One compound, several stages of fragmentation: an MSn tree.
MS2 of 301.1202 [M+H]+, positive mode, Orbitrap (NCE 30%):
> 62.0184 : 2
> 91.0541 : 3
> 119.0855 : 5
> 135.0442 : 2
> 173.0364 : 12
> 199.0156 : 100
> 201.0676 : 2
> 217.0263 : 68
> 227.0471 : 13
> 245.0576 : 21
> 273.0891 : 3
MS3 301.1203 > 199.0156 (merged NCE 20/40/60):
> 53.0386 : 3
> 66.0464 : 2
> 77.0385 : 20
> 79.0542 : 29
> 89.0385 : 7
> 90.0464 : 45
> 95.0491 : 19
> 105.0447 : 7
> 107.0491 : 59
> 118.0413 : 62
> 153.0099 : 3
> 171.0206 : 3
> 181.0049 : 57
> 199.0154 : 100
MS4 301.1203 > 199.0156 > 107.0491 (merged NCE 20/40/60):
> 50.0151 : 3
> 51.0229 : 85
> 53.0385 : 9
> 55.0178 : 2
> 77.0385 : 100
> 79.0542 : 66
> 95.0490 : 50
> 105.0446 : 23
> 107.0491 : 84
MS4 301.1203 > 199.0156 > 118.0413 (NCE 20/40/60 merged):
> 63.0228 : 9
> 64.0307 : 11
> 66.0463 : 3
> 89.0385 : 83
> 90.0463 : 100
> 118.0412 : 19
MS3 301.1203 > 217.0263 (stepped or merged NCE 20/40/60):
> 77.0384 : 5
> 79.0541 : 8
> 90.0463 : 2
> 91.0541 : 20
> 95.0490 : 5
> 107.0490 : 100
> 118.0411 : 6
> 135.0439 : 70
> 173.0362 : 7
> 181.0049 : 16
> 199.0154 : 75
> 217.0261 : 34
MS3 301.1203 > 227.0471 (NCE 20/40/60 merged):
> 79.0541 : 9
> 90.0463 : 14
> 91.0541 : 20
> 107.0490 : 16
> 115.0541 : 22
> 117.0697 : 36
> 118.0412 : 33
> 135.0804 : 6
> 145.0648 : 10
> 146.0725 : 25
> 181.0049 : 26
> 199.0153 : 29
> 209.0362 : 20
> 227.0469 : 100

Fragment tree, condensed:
C14H22O5P+ -(C4H10O)-> C10H12O4P+
Formula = C14H21O5P
Smiles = CCOC(=O)c1ccc(CP(=O)(OCC)OCC)cc1
